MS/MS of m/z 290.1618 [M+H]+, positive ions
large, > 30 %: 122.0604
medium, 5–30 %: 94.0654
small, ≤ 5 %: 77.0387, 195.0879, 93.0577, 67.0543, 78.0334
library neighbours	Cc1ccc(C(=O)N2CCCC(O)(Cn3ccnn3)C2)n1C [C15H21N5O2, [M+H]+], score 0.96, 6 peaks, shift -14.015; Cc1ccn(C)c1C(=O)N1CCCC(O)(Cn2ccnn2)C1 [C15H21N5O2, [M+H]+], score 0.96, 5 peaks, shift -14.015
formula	C14H19N5O2
groups	amide; alcohol; pyrrolidine
smiles	Cc1ccn(C)c1C(=O)N1CCC(O)(Cn2ccnn2)C1
instrument	Bruker timsTOF Pro 2
collision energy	stepped 20/40/60 eV
ccs	161.8
